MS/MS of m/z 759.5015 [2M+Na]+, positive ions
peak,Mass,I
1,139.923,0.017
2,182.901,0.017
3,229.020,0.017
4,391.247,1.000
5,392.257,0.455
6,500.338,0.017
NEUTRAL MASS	368.2576
FORMULA	C22H32N4O
FRAGMENTS	391.247 C22H32N4NaO+
INSTRUMENT	Bruker timsTOF Pro 2
COLLISION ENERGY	60 eV
